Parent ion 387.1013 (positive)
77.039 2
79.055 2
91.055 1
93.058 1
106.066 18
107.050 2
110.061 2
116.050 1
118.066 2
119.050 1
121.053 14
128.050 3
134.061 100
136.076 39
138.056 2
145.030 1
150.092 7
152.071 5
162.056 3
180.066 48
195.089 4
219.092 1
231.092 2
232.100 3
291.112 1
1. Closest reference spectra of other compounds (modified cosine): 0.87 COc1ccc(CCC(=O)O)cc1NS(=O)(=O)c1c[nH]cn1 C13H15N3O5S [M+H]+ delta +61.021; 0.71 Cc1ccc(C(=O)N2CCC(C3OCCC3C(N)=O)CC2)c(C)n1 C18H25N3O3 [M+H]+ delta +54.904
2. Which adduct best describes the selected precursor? [M+H]+
3. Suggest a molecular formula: C19H18N2O5S
4. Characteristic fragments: 107.050 = hydroxybenzyl
5. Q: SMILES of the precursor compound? COc1ccc(CCC(=O)O)cc1NS(=O)(=O)c1cccc2cccnc12
6. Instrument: Bruker timsTOF Pro 2
7. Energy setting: 60 eV
8. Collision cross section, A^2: 173.7
